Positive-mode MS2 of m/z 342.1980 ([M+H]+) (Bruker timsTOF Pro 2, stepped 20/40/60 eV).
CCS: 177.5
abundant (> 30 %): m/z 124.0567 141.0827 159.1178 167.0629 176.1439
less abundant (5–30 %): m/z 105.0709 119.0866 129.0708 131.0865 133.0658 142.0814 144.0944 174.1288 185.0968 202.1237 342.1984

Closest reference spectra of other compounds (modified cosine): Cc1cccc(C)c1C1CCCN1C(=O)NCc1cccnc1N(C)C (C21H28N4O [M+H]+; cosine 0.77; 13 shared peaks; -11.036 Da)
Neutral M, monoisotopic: 341.1903
State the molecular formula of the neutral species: C20H24FN3O
Ion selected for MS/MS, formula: C20H25FN3O+
What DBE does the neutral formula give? 10
Assigned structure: Cc1cccc(C)c1C1CCCN1C(=O)NC(C)c1ncccc1F
